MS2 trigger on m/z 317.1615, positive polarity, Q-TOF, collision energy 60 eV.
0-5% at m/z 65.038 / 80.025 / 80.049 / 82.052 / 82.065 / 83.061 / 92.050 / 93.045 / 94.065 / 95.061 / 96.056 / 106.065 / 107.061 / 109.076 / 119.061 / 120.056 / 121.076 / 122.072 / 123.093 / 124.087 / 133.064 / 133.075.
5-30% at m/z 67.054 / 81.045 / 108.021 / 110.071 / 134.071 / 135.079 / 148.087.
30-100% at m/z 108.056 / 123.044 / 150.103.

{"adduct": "[M+H]+", "neutral_mass": "316.1535", "formula": "C16H20N4O3", "fragments": "150.103 C8H12N3+, 148.087 C8H10N3+, 123.044 C7H7O2+, 110.071 C5H8N3+, 108.056 C5H6N3+", "name": "5-ethyl-N-[1-(1-methyl-1H-pyrazol-3-yl)-2-oxopiperidin-3-yl]furan-2-carboxamide", "smiles": "CCc1ccc(C(=O)NC2CCCN(c3ccn(C)n3)C2=O)o1"}
